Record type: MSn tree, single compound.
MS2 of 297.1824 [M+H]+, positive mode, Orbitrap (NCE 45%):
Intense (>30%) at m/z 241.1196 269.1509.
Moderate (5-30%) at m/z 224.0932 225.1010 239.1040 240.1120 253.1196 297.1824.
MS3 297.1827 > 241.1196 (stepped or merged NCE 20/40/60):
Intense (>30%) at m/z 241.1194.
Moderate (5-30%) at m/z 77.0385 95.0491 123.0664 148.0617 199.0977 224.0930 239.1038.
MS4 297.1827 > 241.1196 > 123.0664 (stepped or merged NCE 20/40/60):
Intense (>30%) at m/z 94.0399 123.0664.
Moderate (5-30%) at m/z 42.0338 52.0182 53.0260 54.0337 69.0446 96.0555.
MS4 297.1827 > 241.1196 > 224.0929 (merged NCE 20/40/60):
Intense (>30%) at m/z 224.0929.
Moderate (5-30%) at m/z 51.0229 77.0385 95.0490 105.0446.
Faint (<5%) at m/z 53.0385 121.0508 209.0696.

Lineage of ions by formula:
C16H21N6+ -(C4H8)-> C12H13N6+ -(H3N)-> C12H10N5+
Question: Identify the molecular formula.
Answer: C16H20N6
Question: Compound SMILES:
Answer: CCN(CC)c1nc(Nc2ccccc2)c2cnn(C)c2n1
